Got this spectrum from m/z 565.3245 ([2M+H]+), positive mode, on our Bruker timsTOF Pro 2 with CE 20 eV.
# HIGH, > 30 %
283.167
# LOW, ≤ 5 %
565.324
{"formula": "C14H22N2O4"}
